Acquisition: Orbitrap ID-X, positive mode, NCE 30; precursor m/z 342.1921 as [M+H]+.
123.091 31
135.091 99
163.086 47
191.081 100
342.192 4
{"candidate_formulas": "C15H27ClF3N3 (+0.8 ppm), C18H23N5O2 (-1.0 ppm), C17H27NO6 (+2.9 ppm), C12H29Cl2N7 (-3.9 ppm); 16 CHNOPSFCl formulas within 5 ppm", "formula": "C18H23N5O2", "precursor_ion": "C18H24N5O2+", "fragments": "191.081 C10H11N2O2+; 163.086 C9H11N2O+; 135.091 C8H11N2+; 123.091 C7H11N2+", "smiles": "CC(C(=O)NCc1cccnc1N(C)C)n1nc2c(cc1=O)CCC2"}
